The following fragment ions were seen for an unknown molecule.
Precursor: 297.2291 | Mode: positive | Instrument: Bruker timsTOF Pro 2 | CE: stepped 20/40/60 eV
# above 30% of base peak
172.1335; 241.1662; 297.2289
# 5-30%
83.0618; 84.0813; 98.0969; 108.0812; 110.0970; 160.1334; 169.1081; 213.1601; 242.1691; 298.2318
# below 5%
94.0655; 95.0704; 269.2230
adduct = [M+H]+
formula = C15H28N4O2
name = 4-[(1-tert-butyl-1H-1,2,3-triazol-4-yl)methyl]-6-(methoxymethyl)-2,2-dimethylmorpholine
smiles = C1(C)(C)CN(Cc2cn(C(C)(C)C)nn2)CC(COC)O1
